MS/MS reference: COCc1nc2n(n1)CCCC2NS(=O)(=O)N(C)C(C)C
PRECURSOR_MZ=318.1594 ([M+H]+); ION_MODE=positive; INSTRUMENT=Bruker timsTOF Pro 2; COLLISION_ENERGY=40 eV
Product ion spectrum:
135.0797:5 136.0872:8 149.0831:3 150.0903:2 166.0980:6 213.0447:100 231.0555:2 245.0711:2
CCS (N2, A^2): 170.8
